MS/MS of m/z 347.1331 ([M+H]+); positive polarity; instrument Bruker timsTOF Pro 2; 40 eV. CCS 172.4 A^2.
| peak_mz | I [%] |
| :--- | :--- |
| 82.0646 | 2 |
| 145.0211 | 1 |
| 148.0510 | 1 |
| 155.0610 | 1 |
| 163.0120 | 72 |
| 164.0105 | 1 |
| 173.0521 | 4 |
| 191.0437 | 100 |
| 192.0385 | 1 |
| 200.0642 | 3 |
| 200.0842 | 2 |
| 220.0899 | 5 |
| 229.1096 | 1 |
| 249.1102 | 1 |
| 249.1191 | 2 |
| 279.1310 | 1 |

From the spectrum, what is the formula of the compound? C14H17F3N4O3. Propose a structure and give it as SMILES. CCn1cc(C(=O)N2CCC3OCC(=O)NC3C2)c(C(F)(F)F)n1.
